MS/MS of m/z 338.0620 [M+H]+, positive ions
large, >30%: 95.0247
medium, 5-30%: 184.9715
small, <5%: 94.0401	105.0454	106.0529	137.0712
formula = C13H16BrN5O
fragments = 184.9715 C6H6BrN2+; 137.0712 C7H9N2O+; 95.0247 C4H3N2O+
name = N-[1-(5-bromopyrimidin-2-yl)ethyl]-1-(propan-2-yl)-1H-pyrazole-3-carboxamide
smiles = CC(NC(=O)c1ccn(C(C)C)n1)c1ncc(Br)cn1
instrument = Bruker timsTOF Pro 2
collision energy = 60 eV
ccs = 171.6
